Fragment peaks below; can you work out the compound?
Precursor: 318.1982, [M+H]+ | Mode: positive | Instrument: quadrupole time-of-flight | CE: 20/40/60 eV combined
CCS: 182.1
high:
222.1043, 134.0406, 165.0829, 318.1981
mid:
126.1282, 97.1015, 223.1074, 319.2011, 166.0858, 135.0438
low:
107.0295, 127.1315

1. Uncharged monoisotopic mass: 317.1903
2. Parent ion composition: C18H25FN3O+
3. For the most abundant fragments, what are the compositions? 222.1043 C11H13FN3O+, 165.0829 C9H10FN2+, 134.0406 C8H5FN+
4. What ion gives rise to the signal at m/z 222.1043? C11H13FN3O+
5. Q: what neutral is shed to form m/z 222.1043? C7H12
6. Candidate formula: C18H24FN3O
7. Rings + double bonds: 8
8. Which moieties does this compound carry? amide, secondary amine, nitrile, benzene ring, aryl fluoride
9. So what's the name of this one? N-[(5-cyano-2-fluorophenyl)methyl]-N-methyl-2-[(2-methylcyclohexyl)amino]acetamide
10. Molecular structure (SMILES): CC1CCCCC1NCC(=O)N(C)Cc1cc(C#N)ccc1F
